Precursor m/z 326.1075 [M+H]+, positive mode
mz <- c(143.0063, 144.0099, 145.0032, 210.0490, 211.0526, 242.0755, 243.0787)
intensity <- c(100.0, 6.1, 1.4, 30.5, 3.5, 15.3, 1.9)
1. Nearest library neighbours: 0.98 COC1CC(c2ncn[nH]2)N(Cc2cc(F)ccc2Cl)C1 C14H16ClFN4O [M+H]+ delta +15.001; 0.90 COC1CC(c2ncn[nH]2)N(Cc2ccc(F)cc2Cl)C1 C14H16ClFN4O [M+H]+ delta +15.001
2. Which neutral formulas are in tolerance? C15H17ClFN3O2 (+2.7 ppm), C14H17FN3O3P (+3.3 ppm), C12H21Cl2F4N (+4.6 ppm), C15H19NO5S (+5.6 ppm), C12H17F2NO7 (+9.0 ppm); 59 CHNOPSFCl formulas within 10 ppm
3. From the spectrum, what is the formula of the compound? C15H17ClFN3O2
4. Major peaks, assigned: 242.0755 C12H14ClFNO+; 210.0490 C11H10ClFN+; 143.0063 C7H5ClF+
5. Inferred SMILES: COC1CC(c2nc(C)no2)N(Cc2c(F)cccc2Cl)C1
6. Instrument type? Bruker timsTOF Pro 2
7. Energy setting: 40 eV
8. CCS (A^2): 164.7
